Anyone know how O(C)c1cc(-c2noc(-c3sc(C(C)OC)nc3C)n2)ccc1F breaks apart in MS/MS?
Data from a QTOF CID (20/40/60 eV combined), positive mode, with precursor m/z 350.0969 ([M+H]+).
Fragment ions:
HIGH (30-100%) | 318.0726 [C15H13FN3O2S+]
MID (5-30%) | 84.0037,125.0305,152.0172,153.0252
LOW (0-5%) | 124.0223,275.0613
